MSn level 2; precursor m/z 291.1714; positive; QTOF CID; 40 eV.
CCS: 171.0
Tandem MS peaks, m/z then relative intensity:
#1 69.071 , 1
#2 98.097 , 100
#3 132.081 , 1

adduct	[M+H]+
candidate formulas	C16H22N2O3 (+3.7 ppm), C14H19FN6 (-4.8 ppm), C11H20F2N6O (-8.8 ppm); 16 CHNOPSFCl formulas within 10 ppm
formula	C16H22N2O3
smiles	CC1CCCN1CC(=O)NC(Cc1ccccc1)C(=O)O
